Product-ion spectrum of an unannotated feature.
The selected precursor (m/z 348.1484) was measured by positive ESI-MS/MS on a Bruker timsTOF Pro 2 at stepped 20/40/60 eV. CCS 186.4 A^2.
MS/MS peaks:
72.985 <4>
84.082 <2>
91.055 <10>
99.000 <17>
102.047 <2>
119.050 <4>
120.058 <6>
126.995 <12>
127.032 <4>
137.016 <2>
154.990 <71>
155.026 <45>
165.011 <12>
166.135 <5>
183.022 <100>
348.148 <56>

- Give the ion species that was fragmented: [M+H]+
- Formula: C18H22ClN3O2
- Structure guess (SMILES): CCOc1cc(Cl)ccc1C(=O)N1CCC(c2cnn(C)c2)CC1
